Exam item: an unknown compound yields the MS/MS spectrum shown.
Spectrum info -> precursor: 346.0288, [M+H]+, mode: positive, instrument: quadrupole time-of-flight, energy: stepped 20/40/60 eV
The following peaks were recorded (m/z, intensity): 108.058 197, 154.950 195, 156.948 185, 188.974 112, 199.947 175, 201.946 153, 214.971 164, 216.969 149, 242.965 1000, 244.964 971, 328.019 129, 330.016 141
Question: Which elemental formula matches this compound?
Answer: C13H16BrNO5
Question: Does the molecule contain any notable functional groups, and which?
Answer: carboxylic acid; amide; methoxy; benzene ring; aryl bromide
Question: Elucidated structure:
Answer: COc1cc(C(=O)NCC(C)C(=O)O)cc(OC)c1Br
Question: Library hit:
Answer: 3-[(4-bromo-3,5-dimethoxyphenyl)formamido]-2-methylpropanoic acid
